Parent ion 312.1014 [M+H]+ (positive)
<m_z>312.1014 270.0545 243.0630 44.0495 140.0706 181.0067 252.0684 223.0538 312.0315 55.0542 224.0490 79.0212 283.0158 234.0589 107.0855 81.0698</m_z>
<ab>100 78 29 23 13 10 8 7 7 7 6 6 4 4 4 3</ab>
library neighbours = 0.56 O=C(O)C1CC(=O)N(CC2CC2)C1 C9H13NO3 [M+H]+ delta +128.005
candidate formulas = C13H17N3O4S (+0.5 ppm), C13H23ClFNS2 (-1.0 ppm), C13H14F5NO2 (-1.1 ppm), C10H18FN3O5S (-3.2 ppm), C10H15F6NO3 (-4.8 ppm); 25 CHNOPSFCl formulas within 5 ppm
formula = C13H17N3O4S
precursor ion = C13H18N3O4S+
groups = carboxylic acid, sulfonamide, benzene ring, pyrazole
smiles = CC(NS(=O)(=O)c1ccc2c(cnn2C(C)C)c1)C(=O)O
instrument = Orbitrap ID-X
collision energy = NCE 20%
